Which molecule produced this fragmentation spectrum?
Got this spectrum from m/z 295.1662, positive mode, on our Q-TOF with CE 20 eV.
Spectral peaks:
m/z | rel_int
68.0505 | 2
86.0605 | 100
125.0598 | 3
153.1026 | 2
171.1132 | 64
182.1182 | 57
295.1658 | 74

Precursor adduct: [M+H]+. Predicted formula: C15H22N2O4. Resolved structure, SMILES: COc1cccc(OC(C)CNC(=O)C2CC(O)CN2)c1. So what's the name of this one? 4-hydroxy-N-[2-(3-methoxyphenoxy)propyl]pyrrolidine-2-carboxamide.
